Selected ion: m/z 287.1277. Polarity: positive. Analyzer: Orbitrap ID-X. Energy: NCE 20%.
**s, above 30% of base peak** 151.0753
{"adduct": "[M+H]+", "formula": "C17H18O4", "fragments": "151.0753 C9H11O2+", "class": "Phenylpropanoids and polyketides / Linear 1,3-diarylpropanoids", "name": "Cochinchinenin A", "smiles": "O=C(CCc1c(OC)cccc1OC)c1ccc(O)cc1"}
